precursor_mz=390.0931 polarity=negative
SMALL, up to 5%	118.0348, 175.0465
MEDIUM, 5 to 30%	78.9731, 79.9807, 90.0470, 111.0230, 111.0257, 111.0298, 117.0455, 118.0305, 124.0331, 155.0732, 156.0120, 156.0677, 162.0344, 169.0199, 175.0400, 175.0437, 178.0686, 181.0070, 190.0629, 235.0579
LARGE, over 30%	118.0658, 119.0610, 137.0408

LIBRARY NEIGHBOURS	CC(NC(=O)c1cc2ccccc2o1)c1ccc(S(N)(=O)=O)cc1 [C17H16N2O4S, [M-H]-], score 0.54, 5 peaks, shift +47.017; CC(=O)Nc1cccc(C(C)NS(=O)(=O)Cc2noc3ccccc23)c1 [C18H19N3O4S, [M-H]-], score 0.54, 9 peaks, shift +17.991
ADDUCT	[M-H]-
FORMULA	C18H18FN3O4S
PRECURSOR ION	C18H17FN3O4S-
SMILES	N1(Cc2ccc(S(N)(=O)=O)cc2)C(=O)NC2CC1(C)Oc1ccc(F)cc12
INSTRUMENT	Bruker timsTOF Pro 2
COLLISION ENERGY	60 eV
CCS	185.2
